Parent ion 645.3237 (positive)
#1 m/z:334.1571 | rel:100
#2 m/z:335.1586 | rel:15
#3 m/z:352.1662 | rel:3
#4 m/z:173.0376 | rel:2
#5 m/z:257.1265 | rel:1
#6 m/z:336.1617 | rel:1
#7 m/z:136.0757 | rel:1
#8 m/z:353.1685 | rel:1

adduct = [2M+Na]+
formula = C15H25N3O2S
smiles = O=S(=O)(c1cnn(C(C)C)c1)N1CC=C(C(C)(C)C)CC1
instrument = Bruker timsTOF Pro 2
collision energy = 60 eV
ccs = 271.6
